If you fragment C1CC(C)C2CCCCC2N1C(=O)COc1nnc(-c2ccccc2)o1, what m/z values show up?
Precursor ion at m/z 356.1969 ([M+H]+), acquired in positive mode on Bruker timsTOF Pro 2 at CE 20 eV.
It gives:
356.198=100% [C20H26N3O3+]
220.072=73% [C10H10N3O3+]
81.070=23% [C6H9+]
137.133=20% [C10H17+]
95.086=14% [C7H11+]
175.051=12% [C9H7N2O2+]
312.207=9% [C19H26N3O+]
232.072=8% [C11H10N3O3+]
176.083=4% [C9H10N3O+]
203.046=2% [C10H7N2O3+]
Ion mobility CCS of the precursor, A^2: 189.2
